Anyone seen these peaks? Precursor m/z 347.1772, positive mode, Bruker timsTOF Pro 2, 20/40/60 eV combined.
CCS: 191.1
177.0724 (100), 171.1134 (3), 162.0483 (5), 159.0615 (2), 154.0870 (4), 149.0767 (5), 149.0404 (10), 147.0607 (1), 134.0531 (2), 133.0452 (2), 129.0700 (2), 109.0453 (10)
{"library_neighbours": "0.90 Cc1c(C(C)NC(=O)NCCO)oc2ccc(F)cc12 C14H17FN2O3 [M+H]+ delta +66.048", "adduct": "[M+H]+", "formula": "C19H23FN2O3", "fragments": "177.0724 C11H10FO+; 162.0483 C10H7FO+; 149.0767 C10H10F+; 149.0404 C9H6FO+; 109.0453 C7H6F+", "diagnostic_ions": "109.0453 = fluorobenzyl", "smiles": "Cc1c(C(C)NC(=O)CCCNC(=O)C2CC2)oc2ccc(F)cc12", "name": "4-(cyclopropylformamido)-N-[1-(5-fluoro-3-methyl-1-benzofuran-2-yl)ethyl]butanamide"}
